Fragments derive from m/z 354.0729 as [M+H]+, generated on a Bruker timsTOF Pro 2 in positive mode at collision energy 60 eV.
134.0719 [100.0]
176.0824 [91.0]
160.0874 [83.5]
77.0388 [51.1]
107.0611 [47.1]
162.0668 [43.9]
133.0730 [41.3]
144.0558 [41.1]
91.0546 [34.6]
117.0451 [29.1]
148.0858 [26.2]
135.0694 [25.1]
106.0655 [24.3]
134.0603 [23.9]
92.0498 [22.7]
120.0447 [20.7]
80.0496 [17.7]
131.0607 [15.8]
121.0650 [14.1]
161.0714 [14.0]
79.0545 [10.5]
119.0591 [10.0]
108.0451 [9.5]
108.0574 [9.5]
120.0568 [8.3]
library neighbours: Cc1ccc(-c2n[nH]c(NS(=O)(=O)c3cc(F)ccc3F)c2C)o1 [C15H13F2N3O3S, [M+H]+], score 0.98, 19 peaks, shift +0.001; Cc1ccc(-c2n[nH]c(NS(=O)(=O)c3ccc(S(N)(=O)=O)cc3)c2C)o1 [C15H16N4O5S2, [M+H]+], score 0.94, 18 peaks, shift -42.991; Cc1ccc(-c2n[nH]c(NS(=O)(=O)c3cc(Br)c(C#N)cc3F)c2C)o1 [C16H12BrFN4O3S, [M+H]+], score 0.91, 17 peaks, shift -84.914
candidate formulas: C15H13F2N3O3S (+3.0 ppm), C13H15F3NO5P (+4.6 ppm), C15H16ClF4NS (+8.0 ppm); 123 CHNOPSFCl formulas within 10 ppm
formula: C15H13F2N3O3S
smiles: Cc1ccc(-c2n[nH]c(NS(=O)(=O)c3ccc(F)c(F)c3)c2C)o1
